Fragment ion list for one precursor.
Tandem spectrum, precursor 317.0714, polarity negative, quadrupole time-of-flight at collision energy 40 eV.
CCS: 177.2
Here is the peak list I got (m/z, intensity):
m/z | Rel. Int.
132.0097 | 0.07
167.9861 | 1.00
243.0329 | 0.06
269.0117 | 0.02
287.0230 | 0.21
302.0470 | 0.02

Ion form [M-H]-; neutral M computed as 317.0714 + 1.0073 = 318.0787.
74 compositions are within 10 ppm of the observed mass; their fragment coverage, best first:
C16H15ClN2O3 +4.9 ppm, 98%
C9H15ClN8OS +2.7 ppm, 96%
C9H14F4N4O2S +4.1 ppm, 95%
Parsimony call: C16H15ClN2O3 (+4.9 ppm, RDBE 10) beats C9H15ClN8OS, which covers the fragments equally but needs more heteroatom kinds.
The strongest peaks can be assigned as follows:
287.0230 C14H8ClN2O3-, loss of C2H6
243.0329 C13H8ClN2O-, loss of C3H6O2 (methyl acetate or propionic acid)
167.9861 C7H3ClNO2-, loss of C9H11NO
132.0097 C7H2NO2-, loss of C9H12ClNO
Annotation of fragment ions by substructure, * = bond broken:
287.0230 *Oc1ccc(Cl)cc1NC(=O)c1cccc(NC(*)=O)c1
243.0329 *Nc1cccc(C(=O)Nc2cc(Cl)ccc2*)c1
167.9861 *Oc1ccc(Cl)cc1NC(*)=O
Conclusion: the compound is COc1ccc(Cl)cc1NC(=O)c1cccc(NC(C)=O)c1, formula C16H15ClN2O3.
